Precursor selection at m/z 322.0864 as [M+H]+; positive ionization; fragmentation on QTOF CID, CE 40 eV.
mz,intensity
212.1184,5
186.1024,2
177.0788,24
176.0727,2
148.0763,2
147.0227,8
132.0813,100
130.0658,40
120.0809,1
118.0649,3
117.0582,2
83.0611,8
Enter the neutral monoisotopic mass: 321.0783. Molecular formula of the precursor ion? C14H16N3O4S+. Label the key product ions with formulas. 177.0788 C10H11NO2+; 132.0813 C9H10N+; 130.0658 C9H8N+; 83.0611 C4H7N2+. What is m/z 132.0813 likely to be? C9H10N+. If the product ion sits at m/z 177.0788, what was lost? C4H5N2O2S. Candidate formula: C14H15N3O4S. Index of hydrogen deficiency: 9. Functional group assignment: carboxylic acid; aniline nitrogen; sulfonamide; benzene ring; pyrazole. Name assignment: 1-[(1-methyl-1H-pyrazol-5-yl)sulfonyl]-1,2,3,4-tetrahydroquinoline-4-carboxylic acid. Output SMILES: Cn1nccc1S(=O)(=O)N1CCC(C(=O)O)c2ccccc21.
